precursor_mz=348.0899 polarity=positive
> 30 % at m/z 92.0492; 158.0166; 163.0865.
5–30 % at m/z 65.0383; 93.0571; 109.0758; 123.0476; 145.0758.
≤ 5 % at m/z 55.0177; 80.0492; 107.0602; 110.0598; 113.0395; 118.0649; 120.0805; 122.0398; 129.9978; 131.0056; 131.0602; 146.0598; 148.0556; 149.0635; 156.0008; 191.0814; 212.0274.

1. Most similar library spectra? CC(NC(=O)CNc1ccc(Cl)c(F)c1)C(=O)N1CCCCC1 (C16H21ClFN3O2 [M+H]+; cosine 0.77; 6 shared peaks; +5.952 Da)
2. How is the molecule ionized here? [M+H]+
3. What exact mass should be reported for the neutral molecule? 347.0837
4. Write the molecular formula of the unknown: C17H15ClFN3O2
5. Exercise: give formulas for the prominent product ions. 163.0865 C9H11N2O+; 158.0166 C7H6ClFN+; 109.0758 C6H9N2+; 93.0571 C6H7N+; 92.0492 C6H6N+
6. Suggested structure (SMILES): O=C(NCc1cccnc1)C1CC(=O)N(c2ccc(Cl)c(F)c2)C1
7. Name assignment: EiM08-09420
8. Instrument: Orbitrap ID-X
9. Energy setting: NCE 60%
